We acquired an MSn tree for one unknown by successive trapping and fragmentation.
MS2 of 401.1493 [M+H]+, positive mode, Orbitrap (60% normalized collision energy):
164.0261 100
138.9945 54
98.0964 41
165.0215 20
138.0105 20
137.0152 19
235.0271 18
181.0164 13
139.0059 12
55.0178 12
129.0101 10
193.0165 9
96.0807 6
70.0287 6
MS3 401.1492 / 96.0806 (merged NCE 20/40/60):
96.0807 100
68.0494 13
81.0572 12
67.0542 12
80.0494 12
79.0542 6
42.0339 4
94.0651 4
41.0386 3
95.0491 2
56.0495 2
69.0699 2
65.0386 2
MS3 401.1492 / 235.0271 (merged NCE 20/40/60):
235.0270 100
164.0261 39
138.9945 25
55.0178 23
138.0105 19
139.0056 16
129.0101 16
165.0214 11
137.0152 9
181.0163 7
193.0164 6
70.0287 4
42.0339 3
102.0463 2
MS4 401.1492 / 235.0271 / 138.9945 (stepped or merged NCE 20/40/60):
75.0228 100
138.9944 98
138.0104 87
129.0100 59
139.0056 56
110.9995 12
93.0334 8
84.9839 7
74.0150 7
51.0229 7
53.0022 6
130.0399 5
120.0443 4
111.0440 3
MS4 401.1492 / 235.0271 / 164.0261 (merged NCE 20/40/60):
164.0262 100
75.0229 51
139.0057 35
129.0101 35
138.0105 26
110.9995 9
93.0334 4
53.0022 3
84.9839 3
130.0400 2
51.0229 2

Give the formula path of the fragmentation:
C19H22ClN6O2+, minus C13H12ClN5O2 gives C6H10N+
C19H22ClN6O2+, minus C8H14N4 gives C11H8ClN2O2+
Proposed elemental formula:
C19H21ClN6O2
Inferred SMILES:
O=C(CCc1nnc(-c2ccc(Cl)cc2)o1)N1CCC(Cn2ccnn2)CC1
